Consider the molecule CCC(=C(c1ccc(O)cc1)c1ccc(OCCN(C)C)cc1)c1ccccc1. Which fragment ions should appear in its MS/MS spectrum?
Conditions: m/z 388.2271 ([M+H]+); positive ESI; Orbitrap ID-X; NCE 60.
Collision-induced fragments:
short: 42.0338 57.0572 107.0490 129.0701 145.0650. medium: 44.0494 70.0649. tall: 72.0806.
